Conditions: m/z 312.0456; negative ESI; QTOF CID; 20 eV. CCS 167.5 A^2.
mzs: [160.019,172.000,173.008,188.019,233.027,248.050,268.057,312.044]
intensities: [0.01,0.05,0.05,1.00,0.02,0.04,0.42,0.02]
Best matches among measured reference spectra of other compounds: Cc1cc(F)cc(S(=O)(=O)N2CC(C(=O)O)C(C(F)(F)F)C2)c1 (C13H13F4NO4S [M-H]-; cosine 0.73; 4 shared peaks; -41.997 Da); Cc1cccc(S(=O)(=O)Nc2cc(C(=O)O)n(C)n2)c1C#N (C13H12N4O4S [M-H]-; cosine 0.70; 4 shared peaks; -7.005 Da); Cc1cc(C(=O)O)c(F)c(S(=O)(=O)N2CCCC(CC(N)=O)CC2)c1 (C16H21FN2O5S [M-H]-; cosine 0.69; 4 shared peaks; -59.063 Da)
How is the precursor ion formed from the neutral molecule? [M-H]-
Neutral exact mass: 313.0533
Best-fit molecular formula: C12H12FN3O4S
Annotate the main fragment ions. 268.057 C11H11FN3O2S-; 188.019 C7H7FNO2S-; 173.008 C7H6FO2S-
IHD? 8
Structure, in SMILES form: Cc1cccc(S(=O)(=O)Nc2cc(C(=O)O)n(C)n2)c1F
